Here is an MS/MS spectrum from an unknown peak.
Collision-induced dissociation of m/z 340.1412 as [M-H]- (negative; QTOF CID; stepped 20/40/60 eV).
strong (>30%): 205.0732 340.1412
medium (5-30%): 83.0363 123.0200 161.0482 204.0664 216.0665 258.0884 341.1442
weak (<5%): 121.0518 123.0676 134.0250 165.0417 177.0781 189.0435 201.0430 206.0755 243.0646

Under [M-H]-, neutral M equals 340.1412 + 1.0073 = 341.1485 Da.
We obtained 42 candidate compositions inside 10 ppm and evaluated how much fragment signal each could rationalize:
C17H19N5O3 -0.9 ppm, 96%
C12H20ClN9O +1.6 ppm, 96%
C11H20N9O2P +2.1 ppm, 94%
C15H18F3N5O +6.2 ppm, 94%
Parsimony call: C17H19N5O3 (-0.9 ppm, RDBE 11) beats C12H20ClN9O, which covers the fragments equally but needs more heteroatom kinds.
Product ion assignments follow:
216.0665 C12H10NO3-, loss of C5H8N4
205.0732 C9H9N4O2-, loss of C8H9NO
204.0664 C11H10NO3-, loss of C6H8N4
165.0417 C6H5N4O2-, loss of C11H13NO
161.0482 C7H5N4O-, loss of C10H13NO2
134.0250 C7H4NO2-, loss of C10H14N4O
123.0676 C5H7N4-, loss of C12H11NO3
123.0200 C5H3N2O2-, loss of C12H15N3O
83.0363 C2H3N4-, loss of C15H15NO3
Explained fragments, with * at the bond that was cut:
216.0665 *C(=O)C1CC(=O)N(c2ccc(OC)cc2)C1
205.0732 *C(=O)CC(*)C(=O)Nc1nncn1C1CC1
204.0664 *Oc1ccc(N2CC(C(*)=O)CC2=O)cc1
161.0482 *C(*)C(=O)Nc1nncn1C1CC1
So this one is N-(4-cyclopropyl-4H-1,2,4-triazol-3-yl)-1-(4-methoxyphenyl)-5-oxopyrrolidine-3-carboxamide, C17H19N5O3, with SMILES n1cn(C2CC2)c(NC(=O)C2CC(=O)N(c3ccc(OC)cc3)C2)n1.
